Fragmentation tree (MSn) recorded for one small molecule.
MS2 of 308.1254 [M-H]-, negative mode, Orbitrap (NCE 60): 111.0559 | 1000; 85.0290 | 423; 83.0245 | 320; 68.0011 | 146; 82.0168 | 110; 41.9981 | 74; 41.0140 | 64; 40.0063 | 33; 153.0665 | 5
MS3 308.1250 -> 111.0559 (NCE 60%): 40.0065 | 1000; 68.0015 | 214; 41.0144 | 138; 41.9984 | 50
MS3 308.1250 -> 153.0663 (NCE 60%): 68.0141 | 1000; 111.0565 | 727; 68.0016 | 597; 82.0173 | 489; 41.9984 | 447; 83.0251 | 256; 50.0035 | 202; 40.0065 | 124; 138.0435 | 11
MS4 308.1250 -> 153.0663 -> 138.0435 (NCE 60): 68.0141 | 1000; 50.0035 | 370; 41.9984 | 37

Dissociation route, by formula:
C14H18N3O5- -(C9H11NO4)-> C5H7N2O-
C14H18N3O5- -(C7H9NO3)-> C7H9N2O2- -(CH3)-> C6H6N2O2-
Top-ranked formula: C14H19N3O5. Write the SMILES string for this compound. CC(C)c1nc(C2CN(C(=O)C3(C(=O)O)CC3)CCO2)no1.
